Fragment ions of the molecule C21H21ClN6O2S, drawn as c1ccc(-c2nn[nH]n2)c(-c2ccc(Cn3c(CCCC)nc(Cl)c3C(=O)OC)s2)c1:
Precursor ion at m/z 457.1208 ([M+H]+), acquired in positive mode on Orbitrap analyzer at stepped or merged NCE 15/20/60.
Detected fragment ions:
mz,intensity,formula
169.0758,292,
181.0757,40,
184.0339,296,
186.0369,78,
203.0578,529,C8H12ClN2O2+
213.0481,269,C12H9N2S+
217.0738,796,C9H14ClN2O2+
241.0541,999,C12H9N4S+
